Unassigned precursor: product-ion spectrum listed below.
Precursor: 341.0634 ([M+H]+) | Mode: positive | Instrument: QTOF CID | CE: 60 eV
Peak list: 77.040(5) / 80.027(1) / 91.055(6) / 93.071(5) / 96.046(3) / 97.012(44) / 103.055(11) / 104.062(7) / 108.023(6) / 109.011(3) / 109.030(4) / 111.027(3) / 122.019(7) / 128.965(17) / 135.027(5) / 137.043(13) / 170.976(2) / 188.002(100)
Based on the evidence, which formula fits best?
C14H16N2O4S2
What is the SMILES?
Cc1oc(S(N)(=O)=O)cc1C(=O)N1CCc2sccc2C1C
